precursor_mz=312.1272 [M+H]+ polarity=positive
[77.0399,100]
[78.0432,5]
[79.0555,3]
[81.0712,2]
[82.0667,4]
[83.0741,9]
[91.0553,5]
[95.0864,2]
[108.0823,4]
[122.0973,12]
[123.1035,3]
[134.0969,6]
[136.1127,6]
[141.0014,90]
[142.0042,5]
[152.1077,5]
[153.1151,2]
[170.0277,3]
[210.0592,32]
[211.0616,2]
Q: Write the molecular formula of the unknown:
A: C15H21NO4S
Q: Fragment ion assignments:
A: 210.0592 C10H12NO2S+; 141.0014 C6H5O2S+; 122.0973 C8H12N+; 83.0741 C5H9N+; 77.0399 C6H5+
Q: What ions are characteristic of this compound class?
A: 77.0399 = phenyl
Q: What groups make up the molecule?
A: alcohol; sulfonamide; benzene ring; pyrrolidine
Q: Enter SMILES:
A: O=S(=O)(c1ccccc1)N1CCCC1C1COCCC1O
Q: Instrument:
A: Bruker timsTOF Pro 2
Q: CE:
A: 40 eV
Q: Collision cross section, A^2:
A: 164.0
